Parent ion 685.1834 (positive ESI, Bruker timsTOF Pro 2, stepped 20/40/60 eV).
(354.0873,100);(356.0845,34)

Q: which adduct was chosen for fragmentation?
[2M+Na]+
What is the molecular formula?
C18H18ClNO3
